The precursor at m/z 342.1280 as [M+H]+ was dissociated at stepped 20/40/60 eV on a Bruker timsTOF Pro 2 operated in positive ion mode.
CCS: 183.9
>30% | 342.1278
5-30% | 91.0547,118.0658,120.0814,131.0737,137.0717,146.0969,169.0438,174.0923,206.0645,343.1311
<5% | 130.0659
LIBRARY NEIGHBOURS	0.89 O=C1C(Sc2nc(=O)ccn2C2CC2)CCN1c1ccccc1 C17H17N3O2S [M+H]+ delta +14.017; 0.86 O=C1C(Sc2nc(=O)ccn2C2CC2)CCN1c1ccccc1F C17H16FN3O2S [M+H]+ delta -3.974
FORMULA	C18H19N3O2S
FRAGMENTS	206.0645 C11H12NOS+; 174.0923 C11H12NO+; 120.0814 C8H10N+
SMILES	Cc1ccc(N2CCC(Sc3nc(=O)ccn3C3CC3)C2=O)cc1
